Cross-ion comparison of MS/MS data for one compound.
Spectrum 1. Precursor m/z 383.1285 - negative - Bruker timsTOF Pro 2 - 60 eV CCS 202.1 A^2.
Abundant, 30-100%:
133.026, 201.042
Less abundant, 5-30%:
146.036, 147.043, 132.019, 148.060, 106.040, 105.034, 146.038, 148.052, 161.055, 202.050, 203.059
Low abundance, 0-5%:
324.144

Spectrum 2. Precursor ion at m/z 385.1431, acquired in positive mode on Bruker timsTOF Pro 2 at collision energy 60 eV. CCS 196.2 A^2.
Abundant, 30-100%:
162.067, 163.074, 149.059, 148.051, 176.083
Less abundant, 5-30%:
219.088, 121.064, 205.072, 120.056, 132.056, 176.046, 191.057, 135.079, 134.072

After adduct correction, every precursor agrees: 384.1358 from 383.1285 as [M-H]-, 384.1358 from 385.1431 as [M+H]+.
1. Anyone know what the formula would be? C20H21ClN4O2
2. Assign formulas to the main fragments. from the [M+H]+ precursor, 219.088 C10H11N4O2+; 205.072 C9H9N4O2+; 148.051 C7H6N3O+; 132.056 C7H6N3+; 120.056 C6H6N3+
3. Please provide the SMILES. Cn1cnc2[nH]c(=O)cc(C(=O)N3CCC(c4ccc(Cl)cc4)C3(C)C)c21
